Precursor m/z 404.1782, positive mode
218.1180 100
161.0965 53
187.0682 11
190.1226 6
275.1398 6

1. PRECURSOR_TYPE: [M+H]+
2. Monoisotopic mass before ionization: 403.1707
3. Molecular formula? C21H23F2N3O3
4. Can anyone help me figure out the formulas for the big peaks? 275.1398 C15H19N2O3+; 218.1180 C13H16NO2+; 190.1226 C12H16NO+; 187.0682 C8H9F2N2O+; 161.0965 C11H13O+
5. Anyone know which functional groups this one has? amide, benzene ring, aryl fluoride
6. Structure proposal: CC(C)(C)c1ccc(C(=O)NCC(=O)NCC(=O)Nc2ccc(F)c(F)c2)cc1
7. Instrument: Bruker timsTOF Pro 2
8. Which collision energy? 20 eV
9. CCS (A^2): 213.5
